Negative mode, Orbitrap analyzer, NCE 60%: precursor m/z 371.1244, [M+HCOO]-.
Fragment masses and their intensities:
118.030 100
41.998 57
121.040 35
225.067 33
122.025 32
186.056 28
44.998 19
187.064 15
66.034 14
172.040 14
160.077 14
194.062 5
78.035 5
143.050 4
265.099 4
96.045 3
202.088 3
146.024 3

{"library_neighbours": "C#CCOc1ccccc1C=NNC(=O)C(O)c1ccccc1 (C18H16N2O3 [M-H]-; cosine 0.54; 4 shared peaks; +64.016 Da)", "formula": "C18H18N2O4", "precursor_ion": "C19H19N2O6-", "diagnostic_ions": "41.998 = cyanate", "smiles": "c1cc(C(NC(=O)c2cc(C(=O)O)ccn2)C2CC2)ccc1OC"}
